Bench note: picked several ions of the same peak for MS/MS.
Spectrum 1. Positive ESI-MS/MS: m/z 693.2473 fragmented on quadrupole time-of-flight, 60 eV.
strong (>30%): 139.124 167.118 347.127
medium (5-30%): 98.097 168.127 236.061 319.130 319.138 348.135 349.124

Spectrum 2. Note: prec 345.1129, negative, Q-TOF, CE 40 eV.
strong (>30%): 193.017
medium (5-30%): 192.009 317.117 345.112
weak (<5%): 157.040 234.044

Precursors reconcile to 346.1200 from 693.2473 as [2M+H]+, 346.1202 from 345.1129 as [M-H]-.
What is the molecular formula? C17H19ClN4O2. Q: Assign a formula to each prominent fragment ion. from the [2M+H]+ precursor, 347.127 C17H20ClN4O2+, 167.118 C9H15N2O+, 139.124 C8H15N2+, 98.097 C6H12N+. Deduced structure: O=C1CN(Cc2nc3ccc(Cl)cc3c(=O)[nH]2)CC2CCCCN12.
